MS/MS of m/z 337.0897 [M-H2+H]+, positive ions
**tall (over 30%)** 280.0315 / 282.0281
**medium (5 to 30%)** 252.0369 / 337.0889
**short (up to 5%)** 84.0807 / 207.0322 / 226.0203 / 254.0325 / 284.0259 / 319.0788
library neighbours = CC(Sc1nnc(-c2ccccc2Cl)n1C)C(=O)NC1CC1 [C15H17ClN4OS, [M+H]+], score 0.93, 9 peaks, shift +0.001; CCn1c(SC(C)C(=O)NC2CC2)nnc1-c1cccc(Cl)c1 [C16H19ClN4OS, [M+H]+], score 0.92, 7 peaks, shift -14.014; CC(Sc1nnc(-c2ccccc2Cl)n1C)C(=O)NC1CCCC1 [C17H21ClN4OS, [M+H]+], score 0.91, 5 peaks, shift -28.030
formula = C16H23BrN2O
fragments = 280.0315 C13H15BrNO+; 252.0369 C12H15BrN+
groups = amide; secondary amine; benzene ring; piperidine; aryl bromide
smiles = CNC1CCCN(C(=O)CCc2ccc(Br)c(C)c2)C1
name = 3-(4-bromo-3-methylphenyl)-1-[3-(methylamino)piperidin-1-yl]propan-1-one
instrument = Bruker timsTOF Pro 2
collision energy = 20 eV
ccs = 177.9
